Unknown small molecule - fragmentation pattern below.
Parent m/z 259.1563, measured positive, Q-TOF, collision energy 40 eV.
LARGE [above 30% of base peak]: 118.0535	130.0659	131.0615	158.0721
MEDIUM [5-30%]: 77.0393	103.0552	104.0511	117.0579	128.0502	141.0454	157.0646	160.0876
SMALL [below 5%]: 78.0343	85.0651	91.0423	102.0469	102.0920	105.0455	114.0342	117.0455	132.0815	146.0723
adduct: [M+H]+
formula: C14H18N4O
smiles: c1cncc(-c2n[nH]cc2CNC2CCCOC2)c1
